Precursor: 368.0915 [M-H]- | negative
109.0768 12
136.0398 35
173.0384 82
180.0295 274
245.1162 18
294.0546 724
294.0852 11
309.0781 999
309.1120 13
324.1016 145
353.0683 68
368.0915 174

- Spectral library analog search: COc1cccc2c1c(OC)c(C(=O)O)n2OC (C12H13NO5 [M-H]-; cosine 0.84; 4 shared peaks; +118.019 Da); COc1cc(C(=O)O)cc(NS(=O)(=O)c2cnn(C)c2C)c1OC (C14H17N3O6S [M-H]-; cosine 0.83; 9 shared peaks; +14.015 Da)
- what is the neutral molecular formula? C15H19N3O6S
- Top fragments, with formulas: 324.1016 C14H18N3O4S-, 294.0546 C12H12N3O4S-, 180.0295 C8H6NO4-
- Groups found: carboxylic acid, methoxy, aniline nitrogen, sulfonamide, benzene ring, pyrazole
- 2D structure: C(C)(C)n1cc(S(=O)(=O)Nc2cc(C(=O)O)cc(OC)c2OC)cn1
- Instrument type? Orbitrap ID-X
- Collision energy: NCE 30%
